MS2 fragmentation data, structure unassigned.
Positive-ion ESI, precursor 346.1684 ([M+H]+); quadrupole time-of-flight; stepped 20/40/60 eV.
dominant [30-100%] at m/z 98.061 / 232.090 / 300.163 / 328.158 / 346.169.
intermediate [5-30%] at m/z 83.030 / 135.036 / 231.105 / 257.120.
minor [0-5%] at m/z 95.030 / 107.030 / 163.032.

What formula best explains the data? C17H20FN5O2. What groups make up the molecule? amide; lactam; benzene ring; aryl fluoride. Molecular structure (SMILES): CC(C)c1nc(C(=O)NC2CCN(C)C2=O)nn1-c1ccccc1F. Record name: 1-(2-fluorophenyl)-N-(1-methyl-2-oxopyrrolidin-3-yl)-5-(propan-2-yl)-1H-1,2,4-triazole-3-carboxamide.
